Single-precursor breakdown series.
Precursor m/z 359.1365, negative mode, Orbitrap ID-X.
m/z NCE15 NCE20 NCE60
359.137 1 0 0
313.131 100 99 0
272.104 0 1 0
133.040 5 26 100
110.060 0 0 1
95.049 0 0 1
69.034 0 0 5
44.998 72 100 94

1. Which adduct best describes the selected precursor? [M+HCOO]-
2. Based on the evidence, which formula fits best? C16H18N4O3
3. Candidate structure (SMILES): c1(C)onc(C)c1CC(=O)NCCn1cc(-c2ccoc2)cn1
